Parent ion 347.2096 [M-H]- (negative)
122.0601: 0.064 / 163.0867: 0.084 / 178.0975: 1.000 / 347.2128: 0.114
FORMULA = C18H28N4O3
FRAGMENTS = 178.0975 C9H12N3O-; 163.0867 C9H11N2O-; 122.0601 C7H8NO-
SMILES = CNC(=O)C1CN(C(=O)C2(CCOC)CCC2)CC1c1cnn(C)c1
INSTRUMENT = Bruker timsTOF Pro 2
COLLISION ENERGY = 20 eV
CCS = 191.5
